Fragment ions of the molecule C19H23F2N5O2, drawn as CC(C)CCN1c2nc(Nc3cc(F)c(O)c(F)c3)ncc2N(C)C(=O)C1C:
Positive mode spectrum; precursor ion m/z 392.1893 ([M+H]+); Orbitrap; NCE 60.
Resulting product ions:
strong (>30%): 322.1114
medium (5-30%): 124.0864 264.0692 [C11H8F2N5O+] 277.0898 [C13H11F2N4O+] 278.0855 294.1166 302.1051 [C14H13FN5O2+] 306.0802 307.0881 320.0957 [C14H12F2N5O2+] 321.1034 392.1899
weak (<5%): 122.0708 279.0928 287.0818 292.1013
